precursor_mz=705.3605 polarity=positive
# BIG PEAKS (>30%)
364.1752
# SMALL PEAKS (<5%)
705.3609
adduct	[2M+Na]+
neutral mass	341.1852
formula	C18H23N5O2
fragments	364.1752 C18H23N5NaO2+
instrument	Bruker timsTOF Pro 2
collision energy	20 eV
ccs	267.7
